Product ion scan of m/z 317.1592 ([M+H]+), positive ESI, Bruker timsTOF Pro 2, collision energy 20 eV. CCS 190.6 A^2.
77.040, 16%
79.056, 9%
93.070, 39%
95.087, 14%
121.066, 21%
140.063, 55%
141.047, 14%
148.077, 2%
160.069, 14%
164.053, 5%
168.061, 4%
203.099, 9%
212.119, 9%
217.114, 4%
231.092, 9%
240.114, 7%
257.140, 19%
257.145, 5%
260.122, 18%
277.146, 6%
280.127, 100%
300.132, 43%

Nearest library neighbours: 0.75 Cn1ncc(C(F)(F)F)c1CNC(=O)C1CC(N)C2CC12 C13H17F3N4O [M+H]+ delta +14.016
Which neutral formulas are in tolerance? C14H19F3N4O (+2.6 ppm), C16H28O2S2 (-3.6 ppm), C16H20N4O3 (-5.1 ppm), C15H28Cl2F2 (-5.3 ppm), C14H25ClN4S (+9.7 ppm); 37 CHNOPSFCl formulas within 10 ppm
From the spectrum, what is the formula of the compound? C14H19F3N4O
Neutral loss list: H3N (ammonia) to 300.132
Assigned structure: Cn1ncc(C(F)(F)F)c1CNC(=O)C1CC2CC(N)C2C1
